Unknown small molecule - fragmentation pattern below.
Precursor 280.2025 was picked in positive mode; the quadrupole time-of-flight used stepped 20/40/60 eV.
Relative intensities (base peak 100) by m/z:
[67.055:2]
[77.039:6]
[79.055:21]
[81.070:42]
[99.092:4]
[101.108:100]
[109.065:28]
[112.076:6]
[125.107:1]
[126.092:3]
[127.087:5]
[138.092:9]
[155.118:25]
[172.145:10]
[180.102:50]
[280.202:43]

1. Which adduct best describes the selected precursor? [M+H]+
2. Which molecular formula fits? C15H25N3O2
3. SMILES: C1CN(C)CCN1C(=O)CCNC(=O)C1CC1C1CC1
